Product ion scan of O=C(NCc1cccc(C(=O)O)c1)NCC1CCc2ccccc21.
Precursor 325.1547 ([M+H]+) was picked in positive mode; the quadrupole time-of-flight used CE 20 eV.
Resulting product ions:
129.0702 16 C10H9+
131.0859 100 C10H11+
135.0446 10 C8H7O2+
136.0762 7 C8H10NO+
146.0968 28 C10H12N+
148.1125 29 C10H14N+
152.0709 4 C8H10NO2+
160.0396 3 C9H6NO2+
177.0667 4 C9H9N2O2+
290.1176 12 C19H16NO2+
307.1446 52 C19H19N2O2+
325.1549 51 C19H21N2O3+
